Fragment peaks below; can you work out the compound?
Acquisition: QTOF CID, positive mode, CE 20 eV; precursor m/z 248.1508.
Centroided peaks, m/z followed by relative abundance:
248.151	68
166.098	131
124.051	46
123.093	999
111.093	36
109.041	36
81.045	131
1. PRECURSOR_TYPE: [M+H]+
2. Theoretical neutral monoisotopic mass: 247.1433
3. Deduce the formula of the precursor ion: C12H18N5O+
4. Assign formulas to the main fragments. 124.051 C5H6N3O+, 123.093 C7H11N2+, 81.045 C4H5N2+
5. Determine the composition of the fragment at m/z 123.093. C7H11N2+
6. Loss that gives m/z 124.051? C7H12N2
7. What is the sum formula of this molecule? C12H17N5O
8. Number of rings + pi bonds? 7
9. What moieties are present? aniline nitrogen, pyrazole
10. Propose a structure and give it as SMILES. c1(NCc2cnn(CCC)c2)nc(C2CC2)no1
